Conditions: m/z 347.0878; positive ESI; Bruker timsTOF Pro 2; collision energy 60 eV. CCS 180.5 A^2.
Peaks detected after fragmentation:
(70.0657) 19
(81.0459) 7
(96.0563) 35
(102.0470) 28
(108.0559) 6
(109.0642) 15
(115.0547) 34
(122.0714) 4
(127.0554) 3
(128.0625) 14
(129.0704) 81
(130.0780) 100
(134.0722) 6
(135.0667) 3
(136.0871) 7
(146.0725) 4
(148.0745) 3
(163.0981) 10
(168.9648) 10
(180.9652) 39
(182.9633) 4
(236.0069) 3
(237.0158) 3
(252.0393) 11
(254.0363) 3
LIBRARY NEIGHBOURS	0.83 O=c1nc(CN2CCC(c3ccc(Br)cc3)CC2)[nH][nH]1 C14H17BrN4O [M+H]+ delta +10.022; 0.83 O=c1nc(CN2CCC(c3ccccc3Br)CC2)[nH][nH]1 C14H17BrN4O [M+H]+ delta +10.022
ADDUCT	[M+H]+
FORMULA	C16H19BrN4
SMILES	Nc1ccnc(CN2CCC(c3cccc(Br)c3)CC2)n1
NAME	2-{[4-(3-bromophenyl)piperidin-1-yl]methyl}pyrimidin-4-amine
